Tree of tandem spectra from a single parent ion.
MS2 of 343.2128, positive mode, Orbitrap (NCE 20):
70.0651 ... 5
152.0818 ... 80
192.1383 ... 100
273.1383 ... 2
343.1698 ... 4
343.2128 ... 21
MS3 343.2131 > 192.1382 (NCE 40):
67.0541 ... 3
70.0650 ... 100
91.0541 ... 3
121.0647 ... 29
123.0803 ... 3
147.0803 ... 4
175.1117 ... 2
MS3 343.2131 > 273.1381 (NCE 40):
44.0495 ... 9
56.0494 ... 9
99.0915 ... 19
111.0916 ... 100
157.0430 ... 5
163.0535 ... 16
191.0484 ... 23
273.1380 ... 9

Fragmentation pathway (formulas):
C19H27N4O2+ -(C7H9N3O)-> C12H18NO+
Q: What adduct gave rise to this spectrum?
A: [M+H]+
Q: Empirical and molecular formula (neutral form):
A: C19H26N4O2
Q: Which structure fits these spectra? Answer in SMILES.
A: CCc1cc(NC(=O)N2CCCC2Cc2cccc(OC)c2)n(C)n1
